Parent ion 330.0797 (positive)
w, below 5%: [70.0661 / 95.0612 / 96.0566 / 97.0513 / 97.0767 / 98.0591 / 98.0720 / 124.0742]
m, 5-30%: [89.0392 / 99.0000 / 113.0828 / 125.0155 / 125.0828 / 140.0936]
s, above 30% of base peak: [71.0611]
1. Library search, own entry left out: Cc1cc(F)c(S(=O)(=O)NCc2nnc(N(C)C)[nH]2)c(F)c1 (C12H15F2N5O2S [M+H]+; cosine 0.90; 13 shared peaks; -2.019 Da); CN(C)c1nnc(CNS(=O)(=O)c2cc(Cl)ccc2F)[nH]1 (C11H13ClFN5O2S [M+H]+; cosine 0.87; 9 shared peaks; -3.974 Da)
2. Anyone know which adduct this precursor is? [M+H]+
3. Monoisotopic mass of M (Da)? 329.0713
4. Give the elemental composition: C12H16ClN5O2S
5. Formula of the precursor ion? C12H17ClN5O2S+
6. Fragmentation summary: 140.0936 C5H10N5+, 125.0828 C5H9N4+, 125.0155 C7H6Cl+, 113.0828 C4H9N4+, 89.0392 C7H5+
7. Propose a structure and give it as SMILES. Cc1ccc(S(=O)(=O)NCc2nnc(N(C)C)[nH]2)cc1Cl
8. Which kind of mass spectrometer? Bruker timsTOF Pro 2
9. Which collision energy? 60 eV
10. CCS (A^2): 178.1
